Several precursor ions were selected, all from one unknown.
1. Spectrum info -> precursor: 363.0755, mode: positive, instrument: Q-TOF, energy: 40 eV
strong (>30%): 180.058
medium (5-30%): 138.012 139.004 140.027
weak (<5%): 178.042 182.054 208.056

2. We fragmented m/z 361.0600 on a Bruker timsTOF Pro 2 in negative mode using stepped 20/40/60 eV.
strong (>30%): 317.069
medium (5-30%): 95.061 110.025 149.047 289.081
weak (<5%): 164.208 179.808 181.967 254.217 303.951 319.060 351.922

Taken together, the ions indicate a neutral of 362.0682 from 363.0755 as [M+H]+, 362.0673 from 361.0600 as [M-H]-.
FORMULA	C17H15ClN2O5
FRAGMENTS	from the [M+H]+ precursor, 180.058 C10H11ClN+; 140.027 C7H7ClN+; 139.004 C6H3O4+; 138.012 C7H5ClN+
SMILES	O=C(O)c1ccc(C(=O)NC2CCCN(c3ccccc3Cl)C2=O)o1
NAME	5-{[1-(2-chlorophenyl)-2-oxopiperidin-3-yl]carbamoyl}furan-2-carboxylic acid
